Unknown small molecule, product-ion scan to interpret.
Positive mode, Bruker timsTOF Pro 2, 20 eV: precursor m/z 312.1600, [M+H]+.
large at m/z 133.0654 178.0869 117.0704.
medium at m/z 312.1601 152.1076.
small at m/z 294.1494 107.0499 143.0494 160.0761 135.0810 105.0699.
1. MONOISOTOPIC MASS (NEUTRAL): 311.1521
2. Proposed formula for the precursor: C19H22NO3+
3. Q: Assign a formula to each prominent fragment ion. 294.1494 C19H20NO2+; 178.0869 C10H12NO2+; 152.1076 C9H14NO+; 133.0654 C9H9O+; 117.0704 C9H9+
4. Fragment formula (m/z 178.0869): C10H12NO2+
5. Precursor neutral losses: H2O (water) to 294.1494
6. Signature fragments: 107.0499 = hydroxybenzyl
7. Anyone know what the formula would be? C19H21NO3
8. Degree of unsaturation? 10
9. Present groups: amide; phenol; alcohol; benzene ring
10. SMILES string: O=C(NCCCc1ccc(O)cc1)C1(O)Cc2ccccc2C1
